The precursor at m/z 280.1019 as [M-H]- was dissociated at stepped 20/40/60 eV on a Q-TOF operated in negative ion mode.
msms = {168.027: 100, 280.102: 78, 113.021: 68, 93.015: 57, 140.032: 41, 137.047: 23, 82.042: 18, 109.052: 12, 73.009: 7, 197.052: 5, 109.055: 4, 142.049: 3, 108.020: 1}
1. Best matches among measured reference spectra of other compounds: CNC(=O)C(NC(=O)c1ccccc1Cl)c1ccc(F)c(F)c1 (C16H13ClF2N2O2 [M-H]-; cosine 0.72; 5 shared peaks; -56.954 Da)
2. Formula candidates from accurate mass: C12H13F2N5O (+1.3 ppm), C10H19NO8 (-6.7 ppm), C7H16FN7O2S (+7.7 ppm); 19 CHNOPSFCl formulas within 10 ppm
3. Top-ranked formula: C12H13F2N5O
4. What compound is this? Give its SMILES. Cn1ncnc1CNC(=O)NCc1cc(F)cc(F)c1
